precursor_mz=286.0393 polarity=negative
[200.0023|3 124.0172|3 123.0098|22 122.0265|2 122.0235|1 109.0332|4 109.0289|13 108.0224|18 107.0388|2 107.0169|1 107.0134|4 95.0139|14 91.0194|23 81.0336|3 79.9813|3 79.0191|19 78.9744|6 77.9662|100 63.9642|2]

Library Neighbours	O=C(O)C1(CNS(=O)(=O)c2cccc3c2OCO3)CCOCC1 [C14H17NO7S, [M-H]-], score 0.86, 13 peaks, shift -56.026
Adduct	[M-H]-
Neutral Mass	287.0464
Formula	C11H13NO6S
Smiles	CC(CC(=O)O)NS(=O)(=O)c1cccc2c1OCO2
Name	3-(1,3-dioxaindane-4-sulfonamido)butanoic acid
Instrument	Bruker timsTOF Pro 2
Collision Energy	60 eV
Ccs	155.7
